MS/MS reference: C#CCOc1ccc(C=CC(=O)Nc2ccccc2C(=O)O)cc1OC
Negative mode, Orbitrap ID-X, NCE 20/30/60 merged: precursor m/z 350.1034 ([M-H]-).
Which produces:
# BIG PEAKS [>30%]
223.063 / 238.087 / 311.079
# MID-SIZE PEAKS [5-30%]
133.029 / 136.040 / 236.071 / 239.095 / 251.058 / 252.066 / 266.081 / 296.055 / 350.102
# SMALL PEAKS [<5%]
92.050 / 162.020 / 174.032 / 187.076 / 208.076 / 213.055 / 224.071 / 310.071
